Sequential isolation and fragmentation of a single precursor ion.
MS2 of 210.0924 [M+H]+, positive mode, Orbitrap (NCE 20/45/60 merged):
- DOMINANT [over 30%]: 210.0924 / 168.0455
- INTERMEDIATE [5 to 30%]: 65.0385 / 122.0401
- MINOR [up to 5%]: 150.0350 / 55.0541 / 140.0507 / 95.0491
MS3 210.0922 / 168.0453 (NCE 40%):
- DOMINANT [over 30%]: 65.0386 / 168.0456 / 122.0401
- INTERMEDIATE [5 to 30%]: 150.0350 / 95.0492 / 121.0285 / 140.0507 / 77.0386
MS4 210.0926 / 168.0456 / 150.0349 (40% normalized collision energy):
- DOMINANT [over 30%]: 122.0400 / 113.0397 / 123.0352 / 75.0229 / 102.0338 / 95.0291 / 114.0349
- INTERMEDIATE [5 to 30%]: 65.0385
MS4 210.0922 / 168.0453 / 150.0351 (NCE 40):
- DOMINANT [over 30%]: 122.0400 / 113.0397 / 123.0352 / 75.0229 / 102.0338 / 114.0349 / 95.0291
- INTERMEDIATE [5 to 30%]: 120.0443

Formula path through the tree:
C11H13FNO2+, minus C3H6 gives C8H7FNO2+, minus H2O gives C8H5FNO+
C11H13FNO2+, minus C3H6 gives C8H7FNO2+, minus H2O gives C8H5FNO+
Candidate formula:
C11H12FNO2
Inferred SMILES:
O=C(O)c1ccc(F)c(N2CCCC2)c1
